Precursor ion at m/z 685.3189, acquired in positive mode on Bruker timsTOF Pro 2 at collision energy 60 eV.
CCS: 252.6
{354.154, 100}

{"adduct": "[2M+Na]+", "formula": "C16H21N5O3", "precursor_ion": "C32H42N10NaO6+"}
